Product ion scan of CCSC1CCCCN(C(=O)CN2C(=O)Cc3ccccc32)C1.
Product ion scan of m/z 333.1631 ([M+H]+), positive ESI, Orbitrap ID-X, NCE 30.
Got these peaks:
(146.0600 100)
(81.0698 46)
(98.0964 46)
(174.0550 28)
(160.1154 22)
(118.0651 18)
(271.1442 11)
(79.0542 3)
(191.0813 2)
